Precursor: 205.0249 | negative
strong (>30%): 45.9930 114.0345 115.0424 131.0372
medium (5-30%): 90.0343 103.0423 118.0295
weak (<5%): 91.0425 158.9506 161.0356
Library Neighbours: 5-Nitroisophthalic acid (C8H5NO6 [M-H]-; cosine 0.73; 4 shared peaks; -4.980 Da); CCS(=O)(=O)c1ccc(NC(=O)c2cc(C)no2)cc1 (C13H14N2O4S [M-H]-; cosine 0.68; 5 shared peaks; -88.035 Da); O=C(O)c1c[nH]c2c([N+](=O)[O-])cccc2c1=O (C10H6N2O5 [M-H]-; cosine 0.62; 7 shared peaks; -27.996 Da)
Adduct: [M-H]-
Candidate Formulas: C5H10F3O3P (+1.0 ppm), C7H8F2N2OS (-1.8 ppm), C9H6N2O4 (-2.8 ppm), C10H7FN2S (+3.8 ppm); 5 CHNOPSFCl formulas within 5 ppm
Formula: C9H6N2O4
Precursor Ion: C9H5N2O4-
Class: Indolecarboxylic acids and derivatives
Smiles: O=C(O)c1cc2cccc([N+](=O)[O-])c2[nH]1
Name: 7-Nitroindole-2-carboxylic acid
Instrument: Orbitrap ID-X
Collision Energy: NCE 60%
